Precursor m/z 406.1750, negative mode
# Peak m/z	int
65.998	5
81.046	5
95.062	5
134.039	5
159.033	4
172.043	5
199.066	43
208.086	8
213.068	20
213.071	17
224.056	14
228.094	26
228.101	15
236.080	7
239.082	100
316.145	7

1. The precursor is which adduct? [M-H]-
2. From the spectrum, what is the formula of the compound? C21H24F3N3O2
3. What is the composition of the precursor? C21H23F3N3O2-
4. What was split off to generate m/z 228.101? C9H10N2O2
5. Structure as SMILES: Cc1cc(C)n(-c2ccc(CNC(=O)C3CC34CCOCC4)c(C(F)(F)F)c2)n1
6. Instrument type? Bruker timsTOF Pro 2
7. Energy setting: 60 eV
8. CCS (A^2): 204.3
